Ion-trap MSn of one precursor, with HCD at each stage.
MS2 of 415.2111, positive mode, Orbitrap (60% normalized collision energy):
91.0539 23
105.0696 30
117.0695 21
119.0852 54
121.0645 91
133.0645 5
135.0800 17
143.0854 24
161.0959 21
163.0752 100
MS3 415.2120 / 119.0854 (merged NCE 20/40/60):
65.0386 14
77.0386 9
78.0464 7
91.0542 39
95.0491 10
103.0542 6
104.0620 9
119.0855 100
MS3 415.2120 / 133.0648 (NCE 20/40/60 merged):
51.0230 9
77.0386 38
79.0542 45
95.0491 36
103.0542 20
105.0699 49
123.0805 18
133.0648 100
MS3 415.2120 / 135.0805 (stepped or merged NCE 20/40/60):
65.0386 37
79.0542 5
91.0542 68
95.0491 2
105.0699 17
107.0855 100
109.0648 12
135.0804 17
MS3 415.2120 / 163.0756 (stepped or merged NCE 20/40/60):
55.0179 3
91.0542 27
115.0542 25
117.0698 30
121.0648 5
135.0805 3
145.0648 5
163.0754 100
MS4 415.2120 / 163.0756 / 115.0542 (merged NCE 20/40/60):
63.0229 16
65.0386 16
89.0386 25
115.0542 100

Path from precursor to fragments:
C24H31O6+, minus C15H20O6 gives C9H11+
C24H31O6+, minus C15H22O5 gives C9H9O+
C24H31O6+, minus C15H20O5 gives C9H11O+
C24H31O6+, minus C14H20O4 gives C10H11O2+, minus CH4O2 gives C9H7+
{"adduct": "[M+H]+", "formula": "C24H30O6", "name": "Eplerenone", "smiles": "COC(=O)C1CC2=CC(=O)CCC2(C)C23OC2CC2(C)C(CCC24CCC(=O)O4)C13"}
